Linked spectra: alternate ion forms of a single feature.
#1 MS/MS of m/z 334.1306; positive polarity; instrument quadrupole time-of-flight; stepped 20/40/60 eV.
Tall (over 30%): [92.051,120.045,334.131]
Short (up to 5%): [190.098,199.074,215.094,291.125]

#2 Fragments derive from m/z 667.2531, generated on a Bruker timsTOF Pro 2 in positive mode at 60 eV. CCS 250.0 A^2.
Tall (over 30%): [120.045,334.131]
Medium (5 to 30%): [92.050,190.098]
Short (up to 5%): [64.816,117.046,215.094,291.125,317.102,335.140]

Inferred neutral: 333.1233 from 334.1306 as [M+H]+; 333.1229 from 667.2531 as [2M+H]+
What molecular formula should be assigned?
C18H15N5O2
Assigned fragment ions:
from the [M+H]+ precursor, 92.051 C6H6N+
Proposed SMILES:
Cc1ncccc1-c1nc(-c2cccc(-n3c(C)c[nH]c3=O)c2)no1
